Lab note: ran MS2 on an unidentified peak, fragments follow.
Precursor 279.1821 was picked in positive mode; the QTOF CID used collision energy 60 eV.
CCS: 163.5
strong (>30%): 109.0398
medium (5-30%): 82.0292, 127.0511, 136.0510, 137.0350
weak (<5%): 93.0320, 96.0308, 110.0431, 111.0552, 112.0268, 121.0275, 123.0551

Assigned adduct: [M+H]+. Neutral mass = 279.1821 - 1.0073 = 278.1748 Da.
10 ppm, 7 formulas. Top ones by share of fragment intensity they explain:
C14H22N4O2 +2.0 ppm, 97%
C11H23FN4O3 -2.1 ppm, 6%
C14H30OS2 +3.7 ppm, 0%
C9H23ClN8 +5.0 ppm, 79%
C13H26O6 +6.8 ppm, 0%
Formula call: C14H22N4O2 | +2.0 ppm | RDBE 6
Reading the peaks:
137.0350 C6H5N2O2+, loss of C8H18N2
136.0510 C6H6N3O+, loss of C8H17NO
111.0552 C5H7N2O+, loss of C9H16N2O
109.0398 C5H5N2O+, loss of C9H18N2O
82.0292 C4H4NO+, loss of C10H19N3O
Bond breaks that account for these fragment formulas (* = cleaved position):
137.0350 *C(=O)c1ncc(OC)cn1
111.0552 *c1ncc(OC)cn1
109.0398 *c1ncc(OC)cn1
Spectrum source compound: O(C)c1cnc(C(=O)N2CCCN(C)CC2CC)nc1, C14H22N4O2.
